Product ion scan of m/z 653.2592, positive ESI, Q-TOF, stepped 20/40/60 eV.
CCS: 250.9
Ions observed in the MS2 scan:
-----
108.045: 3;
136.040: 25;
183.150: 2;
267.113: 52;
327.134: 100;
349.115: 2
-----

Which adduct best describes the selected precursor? [2M+H]+. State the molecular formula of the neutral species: C18H18N2O4. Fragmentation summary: 327.134 C18H19N2O4+, 267.113 C16H15N2O2+, 136.040 C7H6NO2+. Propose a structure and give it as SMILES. COC(=O)C1c2ccccc2CCN1C(=O)c1ccn(C)c(=O)c1.
